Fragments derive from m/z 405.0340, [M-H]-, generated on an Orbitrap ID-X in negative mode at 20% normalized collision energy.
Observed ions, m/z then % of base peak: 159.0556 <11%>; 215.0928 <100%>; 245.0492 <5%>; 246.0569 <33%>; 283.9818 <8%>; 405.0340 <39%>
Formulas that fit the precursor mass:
C12H10F4N8S2 (+1.7 ppm), C18H16Cl2N4OS (-2.2 ppm), C12H13F2N6O4PS (-2.9 ppm), C15H16ClF5O3S (-4.0 ppm); 138 CHNOPSFCl formulas within 5 ppm
Which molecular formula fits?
C18H16Cl2N4OS
Which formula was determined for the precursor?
C18H15Cl2N4OS-
Annotate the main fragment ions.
283.9818 C11H8Cl2N3S-; 215.0928 C11H11N4O-
Candidate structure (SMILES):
n1nc(SCc2ccc(Cl)c(Cl)c2)n(C)c1CNC(=O)c1ccccc1
